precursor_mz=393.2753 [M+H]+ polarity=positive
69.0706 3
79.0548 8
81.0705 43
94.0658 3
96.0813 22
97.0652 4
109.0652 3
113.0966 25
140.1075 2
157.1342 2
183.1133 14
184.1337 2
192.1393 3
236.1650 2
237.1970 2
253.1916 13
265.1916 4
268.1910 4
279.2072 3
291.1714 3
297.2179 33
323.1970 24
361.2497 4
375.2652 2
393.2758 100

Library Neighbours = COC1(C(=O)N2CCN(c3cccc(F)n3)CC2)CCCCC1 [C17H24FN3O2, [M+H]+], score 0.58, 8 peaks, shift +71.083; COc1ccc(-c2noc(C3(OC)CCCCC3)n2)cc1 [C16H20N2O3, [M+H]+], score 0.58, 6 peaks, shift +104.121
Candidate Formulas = C22H42ClFS (+0.1 ppm), C15H36N8O2S (-0.4 ppm), C22H36N2O4 (+1.3 ppm), C22H36F4O (-5.6 ppm); 29 CHNOPSFCl formulas within 10 ppm
Formula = C22H36N2O4
Fragments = 323.1970 C17H27N2O4+, 297.2179 C16H29N2O3+, 253.1916 C14H25N2O2+, 183.1133 C9H15N2O2+, 113.0966 C7H13O+, 96.0813 C6H10N+, 81.0705 C6H9+, 79.0548 C6H7+
Smiles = COC(C(=O)N1CCOC2(CCN(C(=O)C(C)C3CC3)CC2)C1)C1CCCC1
Instrument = Bruker timsTOF Pro 2
Collision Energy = stepped 20/40/60 eV
Ccs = 201.3
